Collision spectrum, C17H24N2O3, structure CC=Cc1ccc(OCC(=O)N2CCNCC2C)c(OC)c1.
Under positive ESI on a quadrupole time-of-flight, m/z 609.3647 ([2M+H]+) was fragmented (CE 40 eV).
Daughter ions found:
Intense | 305.1866 [C17H25N2O3+]
Moderate | 99.0918 [C5H11N2+]
Faint | 101.1068 [C5H13N2+]; 123.0437 [C7H7O2+]; 177.0901 [C11H13O2+]; 273.1593 [C16H21N2O2+]
Ion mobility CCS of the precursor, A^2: 251.9
